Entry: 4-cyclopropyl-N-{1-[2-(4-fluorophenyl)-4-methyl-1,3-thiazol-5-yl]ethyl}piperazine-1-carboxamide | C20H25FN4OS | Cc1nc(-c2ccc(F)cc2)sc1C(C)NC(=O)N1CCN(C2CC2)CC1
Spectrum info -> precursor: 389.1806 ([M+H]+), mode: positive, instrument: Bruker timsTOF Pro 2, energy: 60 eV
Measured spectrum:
82.066 3 C5H8N+
84.070 2 C4H8N2+
97.012 3
98.097 5 C6H12N+
99.027 12
122.041 12
125.107 3 C7H13N2+
127.124 11 C7H15N2+
139.002 5
153.103 18 C8H13N2O+
193.037 19
194.044 36 C10H9FNS+
206.044 5 C11H9FNS+
219.039 29 C11H8FN2S+
220.058 100 C12H11FNS+
221.065 27
263.066 35 C13H12FN2OS+
CCS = 203.3
